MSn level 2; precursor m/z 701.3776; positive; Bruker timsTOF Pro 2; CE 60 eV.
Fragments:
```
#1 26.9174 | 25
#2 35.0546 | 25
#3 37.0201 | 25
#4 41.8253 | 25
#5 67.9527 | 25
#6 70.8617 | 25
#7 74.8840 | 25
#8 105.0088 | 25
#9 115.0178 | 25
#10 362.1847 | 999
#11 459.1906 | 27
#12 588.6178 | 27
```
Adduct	[2M+Na]+
Neutral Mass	339.1947
Formula	C20H25N3O2
Rdbe	10
Smiles	CN(C)c1ncccc1C(=O)N1CCC(OCc2ccccc2)CC1
